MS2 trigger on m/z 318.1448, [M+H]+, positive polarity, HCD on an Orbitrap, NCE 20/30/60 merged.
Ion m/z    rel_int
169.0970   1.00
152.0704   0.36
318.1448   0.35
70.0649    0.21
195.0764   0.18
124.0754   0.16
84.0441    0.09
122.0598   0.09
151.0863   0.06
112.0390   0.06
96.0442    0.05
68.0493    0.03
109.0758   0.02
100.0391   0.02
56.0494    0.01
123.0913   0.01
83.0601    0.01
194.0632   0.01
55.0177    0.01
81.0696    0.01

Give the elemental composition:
C16H19N3O4
Output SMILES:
COc1ccc(NC(=O)N2CC(CN3C(=O)CCC3=O)C2)cc1
